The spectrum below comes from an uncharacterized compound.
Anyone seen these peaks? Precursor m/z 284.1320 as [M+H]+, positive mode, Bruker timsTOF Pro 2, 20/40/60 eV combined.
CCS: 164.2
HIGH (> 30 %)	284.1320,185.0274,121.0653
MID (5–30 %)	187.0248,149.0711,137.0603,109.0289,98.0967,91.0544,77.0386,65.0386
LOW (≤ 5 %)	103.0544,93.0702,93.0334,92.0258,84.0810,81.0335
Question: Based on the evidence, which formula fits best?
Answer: C14H21NO3S
Question: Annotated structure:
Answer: CCOc1ccc(S(=O)(=O)N2CCC(C)CC2)cc1
